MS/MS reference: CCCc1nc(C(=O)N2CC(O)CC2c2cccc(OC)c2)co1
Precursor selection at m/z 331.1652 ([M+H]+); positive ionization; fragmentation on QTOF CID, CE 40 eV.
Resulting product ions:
(110.061 16)
(115.055 2)
(116.063 3)
(127.055 18)
(129.071 6)
(138.056 100)
(144.058 96)
(151.088 3)
(156.067 7)
(159.081 44)
(179.084 3)
(197.092 4)
